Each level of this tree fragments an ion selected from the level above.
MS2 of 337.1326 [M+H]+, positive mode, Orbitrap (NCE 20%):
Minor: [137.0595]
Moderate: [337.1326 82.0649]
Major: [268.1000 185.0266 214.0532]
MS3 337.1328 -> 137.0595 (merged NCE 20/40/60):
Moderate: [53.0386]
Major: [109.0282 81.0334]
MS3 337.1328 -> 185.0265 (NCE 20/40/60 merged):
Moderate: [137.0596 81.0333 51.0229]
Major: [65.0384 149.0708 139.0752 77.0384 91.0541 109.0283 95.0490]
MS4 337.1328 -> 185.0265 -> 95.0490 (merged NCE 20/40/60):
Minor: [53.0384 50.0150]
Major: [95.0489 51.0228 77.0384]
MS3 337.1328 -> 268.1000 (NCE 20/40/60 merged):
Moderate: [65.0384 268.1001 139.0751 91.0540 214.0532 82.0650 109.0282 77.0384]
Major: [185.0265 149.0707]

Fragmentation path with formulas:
C15H21N4O3S+ -(C7H12N4)-> C8H9O3S+ -(C2H2O2S)-> C6H7O+
C15H21N4O3S+ -(C2H3N3)-> C13H18NO3S+
So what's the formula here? C15H20N4O3S
Please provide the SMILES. CCOc1ccc(S(=O)(=O)N2CCC(n3ccnn3)CC2)cc1
